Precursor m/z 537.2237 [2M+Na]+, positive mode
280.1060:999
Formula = C14H15N3O2
Instrument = Bruker timsTOF Pro 2
Collision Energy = 20/40/60 eV combined
Ccs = 224.3
